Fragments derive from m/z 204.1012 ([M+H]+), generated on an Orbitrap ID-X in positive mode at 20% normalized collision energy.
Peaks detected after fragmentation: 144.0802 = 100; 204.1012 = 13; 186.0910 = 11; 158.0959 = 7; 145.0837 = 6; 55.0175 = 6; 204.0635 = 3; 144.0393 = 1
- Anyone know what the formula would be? C12H13NO2
- Groups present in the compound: carboxylic acid; benzene ring; indole
- Resolved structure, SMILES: Cc1cccc2c(CCC(=O)O)c[nH]c12
